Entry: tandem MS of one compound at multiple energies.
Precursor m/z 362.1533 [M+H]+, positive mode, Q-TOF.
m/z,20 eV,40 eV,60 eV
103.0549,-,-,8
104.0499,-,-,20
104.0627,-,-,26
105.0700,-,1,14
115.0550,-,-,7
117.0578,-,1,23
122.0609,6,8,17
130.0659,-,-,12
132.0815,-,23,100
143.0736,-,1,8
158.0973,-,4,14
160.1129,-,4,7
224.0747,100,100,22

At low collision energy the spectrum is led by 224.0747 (C11H14NO2S+); at high energy, 132.0815 (C9H10N+) takes over.
- Determine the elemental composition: C18H23N3O3S
- Give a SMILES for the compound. Cc1cc(C)c(C(=O)NC(C)c2ccc(N3CCCS3(=O)=O)cc2)[nH]1
